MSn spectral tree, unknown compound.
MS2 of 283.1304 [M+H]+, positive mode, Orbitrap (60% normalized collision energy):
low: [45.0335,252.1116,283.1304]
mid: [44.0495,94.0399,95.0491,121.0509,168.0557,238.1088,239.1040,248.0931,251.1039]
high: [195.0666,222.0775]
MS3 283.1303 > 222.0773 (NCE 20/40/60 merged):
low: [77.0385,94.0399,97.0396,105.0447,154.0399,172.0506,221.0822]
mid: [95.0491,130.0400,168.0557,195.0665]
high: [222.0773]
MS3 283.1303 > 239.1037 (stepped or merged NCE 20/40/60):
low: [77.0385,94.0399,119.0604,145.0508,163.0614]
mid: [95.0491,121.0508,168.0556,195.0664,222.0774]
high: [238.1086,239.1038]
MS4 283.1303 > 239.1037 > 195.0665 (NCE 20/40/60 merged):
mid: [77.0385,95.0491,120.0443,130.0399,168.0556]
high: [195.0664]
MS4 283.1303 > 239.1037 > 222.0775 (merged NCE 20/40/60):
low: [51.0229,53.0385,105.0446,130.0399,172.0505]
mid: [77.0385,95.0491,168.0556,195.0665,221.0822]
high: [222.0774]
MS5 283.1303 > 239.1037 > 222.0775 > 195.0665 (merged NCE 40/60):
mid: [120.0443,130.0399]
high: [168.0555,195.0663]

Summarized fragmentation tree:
C14H15N6O+ -(C2H7NO)-> C12H8N5+
C14H15N6O+ -(C2H4O)-> C12H11N6+ -(CH4N2)-> C11H7N4+
C14H15N6O+ -(C2H4O)-> C12H11N6+ -(H3N)-> C12H8N5+ -(CHN)-> C11H7N4+
1. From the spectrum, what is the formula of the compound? C14H14N6O
2. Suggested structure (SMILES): OCCNc1nc(Nc2ccccc2)nc2nccnc12
3. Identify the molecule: 2-{[2-(phenylamino)pteridin-4-yl]amino}ethan-1-ol
